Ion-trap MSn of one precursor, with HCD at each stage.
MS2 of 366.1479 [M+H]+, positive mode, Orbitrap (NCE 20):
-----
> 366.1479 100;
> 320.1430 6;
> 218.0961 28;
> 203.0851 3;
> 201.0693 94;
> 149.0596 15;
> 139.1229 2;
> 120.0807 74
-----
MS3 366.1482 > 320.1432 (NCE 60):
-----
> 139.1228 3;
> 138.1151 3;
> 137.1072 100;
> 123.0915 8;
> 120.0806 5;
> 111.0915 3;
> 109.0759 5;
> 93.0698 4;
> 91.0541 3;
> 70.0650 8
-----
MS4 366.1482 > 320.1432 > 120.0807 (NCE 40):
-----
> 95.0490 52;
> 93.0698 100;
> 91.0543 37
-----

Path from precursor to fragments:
C17H24N3O4S+ -(CH2O2)-> C16H22N3O2S+ -(C8H12N2O2S)-> C8H10N+
So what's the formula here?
C17H23N3O4S
Annotation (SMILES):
CCc1nn(C)c(CC)c1S(=O)(=O)NC(C(=O)O)c1cccc(C)c1
